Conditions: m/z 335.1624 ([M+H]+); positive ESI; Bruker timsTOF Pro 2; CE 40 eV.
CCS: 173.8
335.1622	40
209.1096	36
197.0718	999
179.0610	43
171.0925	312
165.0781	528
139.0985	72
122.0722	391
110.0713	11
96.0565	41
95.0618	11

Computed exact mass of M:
334.1542
Determine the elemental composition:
C18H18N6O
Major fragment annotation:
197.0718 C12H9N2O+, 171.0925 C11H11N2+, 165.0781 C7H9N4O+, 139.0985 C6H11N4+, 122.0722 C6H8N3+
Elucidated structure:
O=C(Nc1ccccc1-c1ccncc1)NC1CCc2ncnn2C1
